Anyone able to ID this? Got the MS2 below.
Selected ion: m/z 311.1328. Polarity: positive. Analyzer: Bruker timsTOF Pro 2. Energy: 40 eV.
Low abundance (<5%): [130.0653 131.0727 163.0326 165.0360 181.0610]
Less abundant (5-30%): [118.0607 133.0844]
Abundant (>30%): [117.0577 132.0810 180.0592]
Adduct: [M+H]+
Formula: C17H18N4S
Smiles: CCc1cc2c(NCC3(c4ccccn4)CC3)ncnc2s1
